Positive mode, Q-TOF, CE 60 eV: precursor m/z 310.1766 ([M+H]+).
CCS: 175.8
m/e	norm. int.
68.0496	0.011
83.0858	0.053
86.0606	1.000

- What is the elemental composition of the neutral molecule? C15H23N3O4
- Major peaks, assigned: 86.0606 C4H8NO+, 83.0858 C6H11+
- What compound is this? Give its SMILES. N1(C(=O)C2CC(C)(C)C2)CCOCC1c1noc(COC)n1
